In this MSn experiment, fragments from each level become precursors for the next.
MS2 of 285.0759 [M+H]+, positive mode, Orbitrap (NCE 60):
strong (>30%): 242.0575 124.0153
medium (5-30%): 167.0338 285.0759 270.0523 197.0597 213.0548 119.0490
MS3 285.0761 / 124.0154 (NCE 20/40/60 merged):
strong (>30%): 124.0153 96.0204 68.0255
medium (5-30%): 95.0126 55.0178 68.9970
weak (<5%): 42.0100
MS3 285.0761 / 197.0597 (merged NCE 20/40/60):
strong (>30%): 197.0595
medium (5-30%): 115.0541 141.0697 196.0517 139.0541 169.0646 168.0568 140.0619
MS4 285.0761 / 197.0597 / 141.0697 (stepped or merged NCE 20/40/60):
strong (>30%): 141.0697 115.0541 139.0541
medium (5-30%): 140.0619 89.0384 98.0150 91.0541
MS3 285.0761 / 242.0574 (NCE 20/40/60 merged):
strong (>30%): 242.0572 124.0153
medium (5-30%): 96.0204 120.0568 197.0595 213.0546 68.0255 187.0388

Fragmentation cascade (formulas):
C16H13O5+, minus C2H3O gives C14H10O4+
- What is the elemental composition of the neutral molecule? C16H12O5
- Which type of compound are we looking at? O-methylated flavonoids
- NP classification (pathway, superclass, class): Shikimates and Phenylpropanoids > Flavonoids > Flavones
- Putative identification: Genkwanin
- Structure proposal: c1c(-c2ccc(O)cc2)oc2cc(OC)cc(O)c2c1=O
- Isolated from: Salvia rosmarinus, Daphne genkwa, Salvia yosgadensis, Salvia stenophylla, among others
